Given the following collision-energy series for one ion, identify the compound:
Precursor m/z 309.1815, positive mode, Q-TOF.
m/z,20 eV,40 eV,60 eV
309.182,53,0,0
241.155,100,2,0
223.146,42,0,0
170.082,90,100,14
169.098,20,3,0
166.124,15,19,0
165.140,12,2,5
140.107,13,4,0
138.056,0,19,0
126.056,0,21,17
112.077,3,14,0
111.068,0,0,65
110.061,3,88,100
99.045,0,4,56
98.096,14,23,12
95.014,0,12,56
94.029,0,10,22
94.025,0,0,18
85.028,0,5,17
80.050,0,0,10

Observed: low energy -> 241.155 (C12H21N2O3+) base peak; high energy -> 110.061 (C6H8NO+) base peak.
Adduct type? [M+H]+. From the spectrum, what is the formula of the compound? C16H24N2O4. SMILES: COC(=O)C1CC1C(=O)N1CCN(C(=O)C2CC2)CC1(C)C. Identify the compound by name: methyl 2-(4-cyclopropanecarbonyl-2,2-dimethylpiperazine-1-carbonyl)cyclopropane-1-carboxylate.
